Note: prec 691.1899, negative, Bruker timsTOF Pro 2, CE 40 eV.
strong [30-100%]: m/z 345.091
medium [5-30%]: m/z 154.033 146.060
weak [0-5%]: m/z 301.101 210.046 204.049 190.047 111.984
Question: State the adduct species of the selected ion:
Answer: [2M-H]-
Question: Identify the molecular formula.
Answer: C17H18N2O4S
Question: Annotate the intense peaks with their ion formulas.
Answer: 345.091 C17H17N2O4S-; 154.033 C7H8NOS-; 146.060 C9H8NO-
Question: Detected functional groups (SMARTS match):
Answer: carboxylic acid; amide; benzene ring; thiazole
Question: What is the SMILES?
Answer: O=C(NC(Cc1ccccc1)C(=O)O)c1cnc(C2CCCO2)s1
Question: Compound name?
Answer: (2R)-2-{[2-(oxolan-2-yl)-1,3-thiazol-5-yl]formamido}-3-phenylpropanoic acid
